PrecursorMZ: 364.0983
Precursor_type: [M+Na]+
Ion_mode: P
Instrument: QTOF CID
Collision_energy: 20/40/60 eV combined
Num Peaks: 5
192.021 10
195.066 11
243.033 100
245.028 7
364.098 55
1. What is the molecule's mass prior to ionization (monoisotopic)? 341.1086
2. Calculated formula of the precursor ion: C19H19NNaO3S+
3. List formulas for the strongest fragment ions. 245.028 C13H9O3S+; 243.033 C11H10NNaO2S+; 195.066 C11H10NNaO+; 192.021 C8H9NaO2S+
4. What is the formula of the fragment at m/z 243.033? C11H10NNaO2S+
5. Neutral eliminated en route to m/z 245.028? C6H10NNa
6. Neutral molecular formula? C19H19NO3S
7. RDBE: 11
8. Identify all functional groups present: methoxy, benzene ring
9. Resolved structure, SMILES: COc1cccc(CS(=O)Cc2nc(-c3ccccc3)oc2C)c1
10. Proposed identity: 4-{[(3-methoxyphenyl)methanesulfinyl]methyl}-5-methyl-2-phenyl-1,3-oxazole
